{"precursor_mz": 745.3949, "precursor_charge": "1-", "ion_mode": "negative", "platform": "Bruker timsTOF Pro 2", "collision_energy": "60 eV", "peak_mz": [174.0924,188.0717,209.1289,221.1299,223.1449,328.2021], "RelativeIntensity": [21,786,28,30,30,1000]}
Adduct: [2M-H]-
Formula: C20H27N3O4
Smiles: CCN1CCCC1CN1CC(C(=O)NC(C(=O)O)c2ccccc2)CC1=O
Name: (2R)-2-({1-[(1-ethylpyrrolidin-2-yl)methyl]-5-oxopyrrolidin-3-yl}formamido)-2-phenylacetic acid
